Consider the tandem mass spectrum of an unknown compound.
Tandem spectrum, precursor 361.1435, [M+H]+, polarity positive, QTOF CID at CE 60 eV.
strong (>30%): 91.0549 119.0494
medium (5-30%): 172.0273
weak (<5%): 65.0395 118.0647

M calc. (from [M+H]+): 361.1435 - 1.0073 = 360.1362 Da
We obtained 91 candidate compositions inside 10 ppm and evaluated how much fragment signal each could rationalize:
C11H21ClN10S +0.7 ppm, 100%
C13H18F2N6O4 +1.3 ppm, 100%
C16H20N6O2S -1.7 ppm, 100%
C18H21ClN4O2 +2.6 ppm, 100%
No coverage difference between C18H21ClN4O2 and C11H21ClN10S was observed; formula = C18H21ClN4O2 (+2.6 ppm, RDBE 10).
Diagnostic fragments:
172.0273 C6H7ClN3O+, loss of C12H15NO
119.0494 C8H7O+, loss of C10H15ClN4O
91.0549 C7H7+, loss of C11H15ClN4O2
65.0395 C5H5+, loss of C13H17ClN4O2
Substructures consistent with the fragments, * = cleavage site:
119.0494 *C(=O)c1ccc(C)cc1
91.0549 *c1ccc(C)cc1
The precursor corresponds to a C18H21ClN4O2 species with structure Cc1ccc(C(=O)NC2CCN(c3cnn(C)c(=O)c3Cl)CC2)cc1.
